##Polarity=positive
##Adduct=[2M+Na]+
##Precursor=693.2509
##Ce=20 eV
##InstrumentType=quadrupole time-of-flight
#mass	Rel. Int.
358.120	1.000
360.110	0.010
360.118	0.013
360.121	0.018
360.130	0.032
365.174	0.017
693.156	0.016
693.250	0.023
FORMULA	C16H21N3O3S
PRECURSOR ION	C32H42N6NaO6S2+
